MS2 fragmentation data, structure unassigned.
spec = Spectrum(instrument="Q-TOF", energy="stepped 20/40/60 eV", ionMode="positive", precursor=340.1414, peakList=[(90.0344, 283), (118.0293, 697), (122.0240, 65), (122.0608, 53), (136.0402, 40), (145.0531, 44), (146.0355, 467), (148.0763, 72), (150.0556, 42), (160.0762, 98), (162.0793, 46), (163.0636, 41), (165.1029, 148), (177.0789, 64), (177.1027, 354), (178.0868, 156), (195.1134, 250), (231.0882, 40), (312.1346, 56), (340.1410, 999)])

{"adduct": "[M+H]+", "precursor_ion": "C17H18N5O3+", "formula": "C17H17N5O3", "rdbe": "12", "groups": "amide; methoxy; benzene ring; pyridine", "smiles": "COc1ccc(C2OCCC2NC(=O)c2ccc3[nH]nnc3c2)cn1"}
